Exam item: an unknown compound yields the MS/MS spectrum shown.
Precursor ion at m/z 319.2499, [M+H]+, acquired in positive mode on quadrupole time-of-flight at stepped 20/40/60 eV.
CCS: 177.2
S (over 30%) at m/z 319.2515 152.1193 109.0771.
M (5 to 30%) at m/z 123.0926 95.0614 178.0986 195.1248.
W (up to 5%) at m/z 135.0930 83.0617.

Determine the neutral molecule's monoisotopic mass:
318.2420
Molecular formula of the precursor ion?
C18H31N4O+
Exercise: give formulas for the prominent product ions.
195.1248 C9H15N4O+; 178.0986 C9H12N3O+; 152.1193 C8H14N3+; 123.0926 C7H11N2+; 109.0771 C6H9N2+; 95.0614 C5H7N2+
Annotation, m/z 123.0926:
C7H11N2+
Which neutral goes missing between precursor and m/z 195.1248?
C9H16
Which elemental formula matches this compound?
C18H30N4O
How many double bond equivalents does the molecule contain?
6
Substructure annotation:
urea, pyrazole
Best-matching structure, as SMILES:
CCCC(NC(=O)N1CCCc2c(cnn2C)C1)C1CCCC1
